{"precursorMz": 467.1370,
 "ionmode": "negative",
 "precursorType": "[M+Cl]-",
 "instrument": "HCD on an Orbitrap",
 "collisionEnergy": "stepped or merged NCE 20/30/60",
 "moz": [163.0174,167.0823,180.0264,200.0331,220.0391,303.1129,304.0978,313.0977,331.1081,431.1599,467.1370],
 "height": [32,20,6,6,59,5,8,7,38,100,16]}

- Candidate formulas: C20H24F4N2O4 (+0.9 ppm), C16H29ClF3N4O2P (+1.7 ppm), C21H20N8O3 (+4.1 ppm); 97 CHNOPSFCl formulas within 5 ppm
- What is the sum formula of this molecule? C20H24F4N2O4
- Major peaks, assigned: 431.1599 C20H23F4N2O4-, 220.0391 C9H6F4NO-, 163.0174 C7H3F4-
- Give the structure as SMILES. CC(C)(C)OC(=O)N1CCC(C(=O)NCC(=O)c2ccc(F)c(C(F)(F)F)c2)CC1
